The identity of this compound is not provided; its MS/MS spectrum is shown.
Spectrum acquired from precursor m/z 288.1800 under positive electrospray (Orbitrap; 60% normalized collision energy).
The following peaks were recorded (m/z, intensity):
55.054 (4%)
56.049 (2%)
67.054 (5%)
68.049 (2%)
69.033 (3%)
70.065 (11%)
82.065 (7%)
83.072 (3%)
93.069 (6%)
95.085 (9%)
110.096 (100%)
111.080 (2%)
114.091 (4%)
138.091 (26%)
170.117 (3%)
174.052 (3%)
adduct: [M+H]+
formula: C14H25NO5
name: N-Boc-dolaproine-methyl
smiles: COC(=O)C(C)C(O)C1CCCN1C(=O)OC(C)(C)C
